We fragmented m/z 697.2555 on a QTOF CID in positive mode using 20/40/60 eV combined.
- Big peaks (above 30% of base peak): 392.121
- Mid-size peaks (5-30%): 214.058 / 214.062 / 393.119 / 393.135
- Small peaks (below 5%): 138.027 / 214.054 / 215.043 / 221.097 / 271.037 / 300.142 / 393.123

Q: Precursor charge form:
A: [2M+Na]+
Q: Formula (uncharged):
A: C17H23NO4S
Q: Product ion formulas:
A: 214.054 C9H12NO3S+
Q: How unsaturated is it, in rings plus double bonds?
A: 7
Q: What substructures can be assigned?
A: ester, sulfonamide, benzene ring
Q: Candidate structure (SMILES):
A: Cc1ccc(S(=O)(=O)NC2CC2C2CC2)cc1C(=O)OC(C)C
Q: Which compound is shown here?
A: propan-2-yl 5-{[(1S,2R)-[1,1'-bi(cyclopropane)]-2-yl]sulfamoyl}-2-methylbenzoate
